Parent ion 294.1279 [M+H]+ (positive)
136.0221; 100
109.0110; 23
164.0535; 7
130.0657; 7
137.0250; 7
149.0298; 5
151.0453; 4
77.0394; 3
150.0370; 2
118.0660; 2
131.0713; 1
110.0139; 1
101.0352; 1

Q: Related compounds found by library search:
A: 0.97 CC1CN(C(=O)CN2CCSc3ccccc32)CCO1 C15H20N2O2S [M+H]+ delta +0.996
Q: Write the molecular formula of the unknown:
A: C14H19N3O2S
Q: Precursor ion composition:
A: C14H20N3O2S+
Q: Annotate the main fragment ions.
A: 164.0535 C9H10NS+; 151.0453 C8H9NS+; 149.0298 C8H7NS+; 136.0221 C7H6NS+; 130.0657 C9H8N+; 109.0110 C6H5S+
Q: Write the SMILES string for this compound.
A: C(C)(C)NC(=O)NC(=O)CN1CCSc2ccccc21
Q: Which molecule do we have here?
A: 1-[2-(3,4-dihydro-2H-1,4-benzothiazin-4-yl)acetyl]-3-(propan-2-yl)urea
Q: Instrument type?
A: Bruker timsTOF Pro 2
Q: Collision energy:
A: 60 eV
